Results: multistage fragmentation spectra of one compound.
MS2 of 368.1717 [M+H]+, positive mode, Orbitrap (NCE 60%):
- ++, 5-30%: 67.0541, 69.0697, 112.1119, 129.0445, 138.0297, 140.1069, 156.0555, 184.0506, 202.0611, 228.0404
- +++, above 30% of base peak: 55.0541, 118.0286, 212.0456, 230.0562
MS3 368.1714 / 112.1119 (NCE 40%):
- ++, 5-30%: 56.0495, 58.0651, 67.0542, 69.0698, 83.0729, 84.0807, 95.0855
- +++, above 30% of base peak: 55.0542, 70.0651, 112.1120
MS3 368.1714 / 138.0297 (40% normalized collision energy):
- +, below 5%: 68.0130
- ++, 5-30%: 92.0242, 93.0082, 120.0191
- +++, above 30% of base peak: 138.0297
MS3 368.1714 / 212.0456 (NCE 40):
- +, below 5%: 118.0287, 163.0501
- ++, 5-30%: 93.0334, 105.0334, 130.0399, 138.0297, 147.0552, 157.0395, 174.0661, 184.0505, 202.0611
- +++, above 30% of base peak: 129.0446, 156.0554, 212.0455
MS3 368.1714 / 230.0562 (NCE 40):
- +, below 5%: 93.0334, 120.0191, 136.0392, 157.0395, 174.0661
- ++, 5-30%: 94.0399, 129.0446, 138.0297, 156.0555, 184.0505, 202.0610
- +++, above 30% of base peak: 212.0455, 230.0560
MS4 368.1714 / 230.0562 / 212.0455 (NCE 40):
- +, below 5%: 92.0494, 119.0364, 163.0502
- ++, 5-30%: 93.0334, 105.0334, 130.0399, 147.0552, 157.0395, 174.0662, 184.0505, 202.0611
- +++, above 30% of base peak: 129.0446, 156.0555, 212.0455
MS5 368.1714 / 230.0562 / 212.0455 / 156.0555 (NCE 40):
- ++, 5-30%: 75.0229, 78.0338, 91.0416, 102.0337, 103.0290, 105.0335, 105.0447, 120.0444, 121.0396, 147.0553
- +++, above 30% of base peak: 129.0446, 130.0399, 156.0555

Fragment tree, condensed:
C19H22N5O3+, minus C12H8N4O3 gives C7H14N+
C19H22N5O3+, minus C8H16N2O gives C11H6N3O2+
1. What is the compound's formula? C19H21N5O3
2. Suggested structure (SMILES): CC1CCCCCN1C(=O)c1cc(-c2ccco2)n2cnc(C(N)=O)c2n1
